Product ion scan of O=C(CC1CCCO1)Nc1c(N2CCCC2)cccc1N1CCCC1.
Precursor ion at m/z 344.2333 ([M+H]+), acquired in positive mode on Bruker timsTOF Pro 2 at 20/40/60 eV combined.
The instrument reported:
30-100%: 344.234 [C20H30N3O2+]
5-30%: 326.224 [C20H28N3O+] / 230.166 [C14H20N3+] / 232.182 [C14H22N3+] / 324.208
0-5%: 188.119 [C11H14N3+] / 256.181 [C16H22N3+] / 213.135 / 254.166 [C16H20N3+] / 161.108 [C10H13N2+] / 171.091 [C11H11N2+]
